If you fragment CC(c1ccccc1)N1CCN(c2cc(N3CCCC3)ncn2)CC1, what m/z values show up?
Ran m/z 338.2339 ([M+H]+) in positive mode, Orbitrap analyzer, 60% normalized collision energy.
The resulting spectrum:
| m/z | rel. int. |
|---|---|
| 70.065 | 4 |
| 79.054 | 6 |
| 105.070 | 100 |
| 149.082 | 6 |
| 149.095 | 7 |
| 150.090 | 11 |
| 150.103 | 5 |
| 163.111 | 10 |
| 165.114 | 6 |
| 177.114 | 18 |
| 178.122 | 42 |
| 191.129 | 72 |
| 205.145 | 9 |
| 232.156 | 13 |
| 234.172 | 15 |
| 338.234 | 17 |
